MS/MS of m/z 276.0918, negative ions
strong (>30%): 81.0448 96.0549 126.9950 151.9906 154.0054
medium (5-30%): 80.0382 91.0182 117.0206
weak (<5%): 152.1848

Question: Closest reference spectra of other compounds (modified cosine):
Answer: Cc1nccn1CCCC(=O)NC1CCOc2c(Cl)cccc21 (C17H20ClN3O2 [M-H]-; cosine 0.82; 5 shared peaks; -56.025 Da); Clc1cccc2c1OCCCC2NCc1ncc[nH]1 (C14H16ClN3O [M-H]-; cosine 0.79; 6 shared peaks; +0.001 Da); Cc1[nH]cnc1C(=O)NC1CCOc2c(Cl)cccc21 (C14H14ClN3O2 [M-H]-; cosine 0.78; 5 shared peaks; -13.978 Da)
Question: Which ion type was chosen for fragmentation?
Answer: [M-H]-
Question: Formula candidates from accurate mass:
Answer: C6H18Cl2FN7 (+2.2 ppm), C14H16ClN3O (+3.2 ppm), C15H11N5O (+9.8 ppm); 26 CHNOPSFCl formulas within 10 ppm
Question: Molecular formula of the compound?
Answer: C14H16ClN3O
Question: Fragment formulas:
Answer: 154.0054 C7H5ClNO-, 151.9906 C7H3ClNO-, 126.9950 C6H4ClO-, 96.0549 C4H6N3-, 91.0182 C6H3O-, 81.0448 C4H5N2-, 80.0382 C4H4N2-
Question: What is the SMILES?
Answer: Clc1ccc2c(c1)OCCCC2NCc1ncc[nH]1
Question: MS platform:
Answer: Bruker timsTOF Pro 2
Question: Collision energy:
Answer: 60 eV
Question: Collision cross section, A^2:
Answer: 164.0
